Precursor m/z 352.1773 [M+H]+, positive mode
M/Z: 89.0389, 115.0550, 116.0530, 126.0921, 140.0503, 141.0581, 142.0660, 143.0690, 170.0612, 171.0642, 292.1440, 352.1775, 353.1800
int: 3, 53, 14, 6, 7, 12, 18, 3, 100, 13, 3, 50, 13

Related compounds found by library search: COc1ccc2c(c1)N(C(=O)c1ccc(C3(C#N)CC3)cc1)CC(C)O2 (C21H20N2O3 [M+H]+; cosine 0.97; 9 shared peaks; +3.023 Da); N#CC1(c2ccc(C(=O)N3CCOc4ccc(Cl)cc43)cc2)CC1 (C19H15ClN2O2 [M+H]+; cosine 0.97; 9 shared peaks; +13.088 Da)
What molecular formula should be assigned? C19H21N5O2
Parent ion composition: C19H22N5O2+
What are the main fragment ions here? 170.0612 C11H8NO+, 142.0660 C10H8N+, 141.0581 C10H7N+, 140.0503 C10H6N+, 115.0550 C9H7+
2D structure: COC1CN(C(=O)c2ccc(C3(C#N)CC3)cc2)CC1c1cn(C)nn1
Which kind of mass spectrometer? Bruker timsTOF Pro 2
Which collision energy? stepped 20/40/60 eV
CCS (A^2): 192.0
